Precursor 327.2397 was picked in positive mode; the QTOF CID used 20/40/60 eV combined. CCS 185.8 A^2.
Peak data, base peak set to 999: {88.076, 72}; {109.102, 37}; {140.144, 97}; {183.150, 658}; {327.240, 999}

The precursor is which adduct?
[M+H]+
Give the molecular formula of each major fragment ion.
183.150 C10H19N2O+, 140.144 C9H18N+, 88.076 C4H10NO+
Precursor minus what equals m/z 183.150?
C6H12N2O2
Chemical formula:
C16H30N4O3
Can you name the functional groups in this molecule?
lactam; methoxy; tertiary amine; urea; piperidine
SMILES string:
COCCN1CN(C(=O)NCC2N(C)CCCC2(C)C)CC1=O
What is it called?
3-(2-methoxyethyl)-4-oxo-N-[(1,3,3-trimethylpiperidin-2-yl)methyl]imidazolidine-1-carboxamide
